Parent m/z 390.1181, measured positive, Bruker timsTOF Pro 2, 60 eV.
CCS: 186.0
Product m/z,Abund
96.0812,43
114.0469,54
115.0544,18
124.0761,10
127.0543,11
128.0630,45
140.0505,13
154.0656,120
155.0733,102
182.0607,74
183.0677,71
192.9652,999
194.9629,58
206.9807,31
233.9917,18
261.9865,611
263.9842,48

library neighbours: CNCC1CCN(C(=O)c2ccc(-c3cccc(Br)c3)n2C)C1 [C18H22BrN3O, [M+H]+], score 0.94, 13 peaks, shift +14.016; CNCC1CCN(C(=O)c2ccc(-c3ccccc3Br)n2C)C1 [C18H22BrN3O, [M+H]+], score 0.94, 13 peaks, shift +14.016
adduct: [M+H]+
formula: C19H24BrN3O
precursor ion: C19H25BrN3O+
smiles: CNCC1CCCN(C(=O)c2ccc(-c3ccccc3Br)n2C)C1
